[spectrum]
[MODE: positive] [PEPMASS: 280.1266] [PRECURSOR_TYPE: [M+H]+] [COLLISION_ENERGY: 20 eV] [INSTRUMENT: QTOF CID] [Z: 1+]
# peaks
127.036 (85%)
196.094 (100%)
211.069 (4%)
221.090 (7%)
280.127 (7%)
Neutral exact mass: 279.1183
m/z 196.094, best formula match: C11H12F2N+
What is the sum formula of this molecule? C14H15F2N3O
Ring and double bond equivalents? 8
Identify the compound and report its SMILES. Cc1nnc(CN(Cc2ccc(F)cc2F)C2CC2)o1
